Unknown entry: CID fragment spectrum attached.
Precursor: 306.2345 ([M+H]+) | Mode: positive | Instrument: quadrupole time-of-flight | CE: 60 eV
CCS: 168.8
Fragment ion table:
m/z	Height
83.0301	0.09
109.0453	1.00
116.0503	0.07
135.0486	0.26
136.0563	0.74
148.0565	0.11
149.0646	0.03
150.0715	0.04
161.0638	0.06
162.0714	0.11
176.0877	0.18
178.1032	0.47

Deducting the [M+H]+ adduct from the precursor gives 306.2345 - 1.0073 = 305.2272 Da.
Candidates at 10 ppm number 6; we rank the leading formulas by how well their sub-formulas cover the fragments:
C18H28FN3 +1.6 ppm, 100%
C13H31N5OS +7.5 ppm, 27%
C15H29F2N3O -2.1 ppm, 0%
C10H27N9O2 -5.1 ppm, 0%
m/z 109.0453: C7H6F+ (C18H28FN3); unassigned (C13H31N5OS).
Fragment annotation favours C18H28FN3, with a +1.6 ppm error and RDBE of 6.
Can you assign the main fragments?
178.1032 C11H13FN+, loss of C7H16N2
176.0877 C11H11FN+, loss of C7H18N2
136.0563 C8H7FN+, loss of C10H22N2
135.0486 C8H6FN+, loss of C10H23N2
109.0453 C7H6F+, loss of C11H23N3; fluorobenzyl
Proposed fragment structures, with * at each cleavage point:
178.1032 *Cc1c(F)cccc1N1CCCC1
176.0877 *Cc1c(F)cccc1N1CCCC1
109.0453 *Cc1c(*)cccc1F
Answer: C18H28FN3, CC(N)C1CCN(Cc2c(F)cccc2N2CCCC2)CC1
